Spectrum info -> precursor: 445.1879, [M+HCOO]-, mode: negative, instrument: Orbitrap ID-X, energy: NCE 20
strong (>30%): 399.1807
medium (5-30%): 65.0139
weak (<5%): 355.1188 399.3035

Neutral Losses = CH2O2 (formic acid from the adduct) to 399.1807
Formula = C24H24N4O2
Smiles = c1c(CO)cc(C2(C(C)C)C(C#N)=C(N)Oc3n[nH]c(C)c32)cc1-c1ccccc1
Name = SHIN1
